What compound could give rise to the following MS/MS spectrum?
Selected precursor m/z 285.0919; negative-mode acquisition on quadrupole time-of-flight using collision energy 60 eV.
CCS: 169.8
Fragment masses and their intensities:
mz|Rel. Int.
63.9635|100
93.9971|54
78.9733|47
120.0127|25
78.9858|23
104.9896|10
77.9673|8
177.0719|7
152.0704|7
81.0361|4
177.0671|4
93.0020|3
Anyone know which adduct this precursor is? [M-H]-
Neutral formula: C12H18N2O4S
Canonical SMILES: Cc1occc1C(=O)N1CCC(NS(C)(=O)=O)CC1
